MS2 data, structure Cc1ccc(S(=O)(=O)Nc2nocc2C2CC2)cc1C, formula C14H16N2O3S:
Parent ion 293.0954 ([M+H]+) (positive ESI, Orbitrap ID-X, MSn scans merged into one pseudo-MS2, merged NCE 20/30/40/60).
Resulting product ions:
above 30% of base peak: [51.0229,79.0541,95.0490,95.0603 [C5H7N2+],105.0698 [C8H9+],123.0803,133.0760]
5-30%: [53.0385,67.0542,77.0385 [C6H5+],78.0338 [C5H4N+],95.0855,103.0541 [C8H7+],107.0491,108.0443 [C6H6NO+],108.0569,124.0631 [C6H8N2O+],169.0319 [C8H9O2S+],293.0957 [C14H17N2O3S+]]
below 5%: [68.0494 [C4H6N+]]
